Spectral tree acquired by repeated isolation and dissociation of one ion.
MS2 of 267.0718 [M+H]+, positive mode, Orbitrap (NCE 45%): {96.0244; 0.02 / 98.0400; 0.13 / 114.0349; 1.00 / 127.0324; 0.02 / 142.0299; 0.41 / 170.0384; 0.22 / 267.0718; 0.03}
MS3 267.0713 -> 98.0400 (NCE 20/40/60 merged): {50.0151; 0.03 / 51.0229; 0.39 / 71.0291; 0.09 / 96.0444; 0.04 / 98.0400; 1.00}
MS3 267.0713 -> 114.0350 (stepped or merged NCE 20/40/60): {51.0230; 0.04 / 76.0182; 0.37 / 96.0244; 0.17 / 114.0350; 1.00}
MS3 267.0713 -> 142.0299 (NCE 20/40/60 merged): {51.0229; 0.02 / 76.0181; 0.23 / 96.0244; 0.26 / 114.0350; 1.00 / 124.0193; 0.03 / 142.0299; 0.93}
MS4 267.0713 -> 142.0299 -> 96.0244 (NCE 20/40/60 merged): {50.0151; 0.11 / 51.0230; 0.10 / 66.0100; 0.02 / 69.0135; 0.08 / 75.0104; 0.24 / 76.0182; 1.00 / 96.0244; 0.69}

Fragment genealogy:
C11H12FN4OS+ -(C6H7N3OS)-> C5H5FN+
Provide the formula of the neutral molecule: C11H11FN4OS
Output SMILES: CCCc1nnc(NC(=O)c2ccc(F)cn2)s1
